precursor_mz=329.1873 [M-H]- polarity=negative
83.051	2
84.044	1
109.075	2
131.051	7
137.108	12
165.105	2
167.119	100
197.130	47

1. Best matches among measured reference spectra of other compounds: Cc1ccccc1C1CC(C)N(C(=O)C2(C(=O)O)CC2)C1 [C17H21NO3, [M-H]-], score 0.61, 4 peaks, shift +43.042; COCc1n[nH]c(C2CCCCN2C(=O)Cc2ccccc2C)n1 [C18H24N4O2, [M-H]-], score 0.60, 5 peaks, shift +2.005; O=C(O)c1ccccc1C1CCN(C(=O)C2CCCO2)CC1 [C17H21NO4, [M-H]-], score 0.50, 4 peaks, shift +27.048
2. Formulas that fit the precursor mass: C11H28ClFN6O2 (-0.2 ppm), C19H26N2O3 (+0.7 ppm), C9H24F2N8O3 (+1.9 ppm), C14H27ClN6O (+3.3 ppm); 25 CHNOPSFCl formulas within 10 ppm
3. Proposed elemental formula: C19H26N2O3
4. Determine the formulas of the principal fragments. 197.130 C10H17N2O2-; 167.119 C9H15N2O-; 137.108 C8H13N2-; 131.051 C9H7O-
5. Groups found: amide, benzene ring, piperidine
6. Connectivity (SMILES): CC1(C(=O)NC2CCN(C(=O)CCc3ccccc3)CC2)COC1
7. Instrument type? Bruker timsTOF Pro 2
8. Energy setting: 40 eV
9. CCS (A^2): 192.6
